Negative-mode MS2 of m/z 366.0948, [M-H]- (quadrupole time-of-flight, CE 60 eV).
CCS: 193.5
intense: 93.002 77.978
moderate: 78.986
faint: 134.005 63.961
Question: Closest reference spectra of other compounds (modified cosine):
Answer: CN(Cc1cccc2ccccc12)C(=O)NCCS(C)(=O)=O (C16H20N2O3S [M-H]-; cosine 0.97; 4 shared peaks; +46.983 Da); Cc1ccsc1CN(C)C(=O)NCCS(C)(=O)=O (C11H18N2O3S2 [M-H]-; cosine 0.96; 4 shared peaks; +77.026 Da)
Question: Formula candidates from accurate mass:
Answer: C21H15F2NO3 (+0.2 ppm), C16H21N3O3S2 (-1.0 ppm), C15H16F2N5O2P (+3.0 ppm), C14H22ClNO8 (-3.6 ppm); 116 CHNOPSFCl formulas within 10 ppm
Question: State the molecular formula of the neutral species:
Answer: C16H21N3O3S2
Question: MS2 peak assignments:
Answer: 93.002 C2H5O2S-, 78.986 CH3O2S-, 77.978 CH2O2S-
Question: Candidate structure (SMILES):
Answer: N1(C(=O)NCCS(C)(=O)=O)CCC(c2nc3ccccc3s2)CC1
